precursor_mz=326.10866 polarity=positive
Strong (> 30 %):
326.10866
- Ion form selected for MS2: [M+H]+
- Neutral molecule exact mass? 325.1016
- Candidate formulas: C15H20ClN3OS (-0.5 ppm), C11H21FN3O3PS (-3.5 ppm), C8H17ClFN9S (+4.2 ppm); 28 CHNOPSFCl formulas within 5 ppm
- Formula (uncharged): C15H20ClN3OS
- MS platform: Orbitrap ID-X
- Energy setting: NCE 20%
